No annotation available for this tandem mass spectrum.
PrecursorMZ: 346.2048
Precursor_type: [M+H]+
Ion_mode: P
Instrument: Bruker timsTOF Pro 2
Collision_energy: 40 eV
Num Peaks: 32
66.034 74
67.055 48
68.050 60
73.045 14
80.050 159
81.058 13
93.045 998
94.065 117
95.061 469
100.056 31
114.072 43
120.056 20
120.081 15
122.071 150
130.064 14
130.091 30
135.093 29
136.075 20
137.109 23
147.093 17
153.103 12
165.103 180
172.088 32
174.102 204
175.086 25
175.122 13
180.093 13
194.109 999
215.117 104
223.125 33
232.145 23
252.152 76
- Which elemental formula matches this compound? C18H24FN5O
- Assigned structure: CN(CC1CC(F)CN1Cc1cncnc1)C(=O)C1(C#N)CCCC1
